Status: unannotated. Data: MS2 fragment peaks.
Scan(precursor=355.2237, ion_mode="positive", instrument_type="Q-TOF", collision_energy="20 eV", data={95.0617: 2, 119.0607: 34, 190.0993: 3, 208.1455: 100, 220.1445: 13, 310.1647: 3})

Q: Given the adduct [M+H]+, what is the neutral mass? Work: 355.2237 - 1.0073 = 354.2164 Da.
Only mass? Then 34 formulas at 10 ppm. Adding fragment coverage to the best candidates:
C19H26N6O -1.1 ppm, 100%
C18H30N2O5 +2.7 ppm, 100%
C16H27FN6O2 -4.3 ppm, 100%
C17H31N4O2P -5.8 ppm, 100%
C18H31ClN4O -6.3 ppm, 100%
Same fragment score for C19H26N6O and C18H30N2O5; reported formula C19H26N6O (error -1.1 ppm, RDBE 10).
Peak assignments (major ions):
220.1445 C12H18N3O+, loss of C7H9N3
208.1455 C11H18N3O+, loss of C8H9N3
190.0993 C10H12N3O+, loss of C9H15N3
119.0607 C7H7N2+, loss of C12H20N4O
Output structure CCN1C(=O)CCC(CNCc2cc(C#N)n(C)c2)C1c1cnn(C)c1, formula C19H26N6O.
